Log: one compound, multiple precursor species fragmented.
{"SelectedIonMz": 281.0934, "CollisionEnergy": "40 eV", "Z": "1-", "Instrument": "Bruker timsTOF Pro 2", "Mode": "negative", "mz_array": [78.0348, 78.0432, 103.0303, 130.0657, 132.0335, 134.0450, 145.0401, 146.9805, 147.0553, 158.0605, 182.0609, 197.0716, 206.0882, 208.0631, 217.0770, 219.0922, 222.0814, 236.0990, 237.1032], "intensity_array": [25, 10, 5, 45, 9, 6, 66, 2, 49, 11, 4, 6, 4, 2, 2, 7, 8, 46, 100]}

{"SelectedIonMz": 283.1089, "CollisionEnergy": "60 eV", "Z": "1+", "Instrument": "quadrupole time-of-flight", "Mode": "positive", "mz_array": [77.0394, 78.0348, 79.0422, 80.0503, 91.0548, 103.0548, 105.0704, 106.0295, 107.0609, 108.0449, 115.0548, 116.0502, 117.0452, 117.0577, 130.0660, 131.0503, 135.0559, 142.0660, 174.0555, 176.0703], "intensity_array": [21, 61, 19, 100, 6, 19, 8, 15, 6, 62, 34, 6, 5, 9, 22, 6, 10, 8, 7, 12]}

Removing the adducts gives 282.1007 from 281.0934 as [M-H]-; 282.1016 from 283.1089 as [M+H]+.
1. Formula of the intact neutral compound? C16H14N2O3
2. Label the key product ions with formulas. from the [M-H]- precursor, 237.1032 C15H13N2O-, 147.0553 C8H7N2O-, 145.0401 C8H5N2O-, 130.0657 C9H8N-, 78.0348 C5H4N-
3. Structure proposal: O=C(O)c1ccc2c(c1)CN(C(=O)c1cccnc1)CC2
